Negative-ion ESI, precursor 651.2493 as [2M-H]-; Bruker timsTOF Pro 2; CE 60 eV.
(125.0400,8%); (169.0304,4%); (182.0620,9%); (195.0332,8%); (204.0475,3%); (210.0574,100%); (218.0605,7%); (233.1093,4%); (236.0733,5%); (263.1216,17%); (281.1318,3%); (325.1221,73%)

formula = C15H19FN2O5
fragments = 236.0733 C12H11FNO3-, 210.0574 C10H9FNO3-, 182.0620 C9H9FNO2-
smiles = COc1ccc(C(=O)N2CC(O)C(N(C)CC(=O)O)C2)cc1F
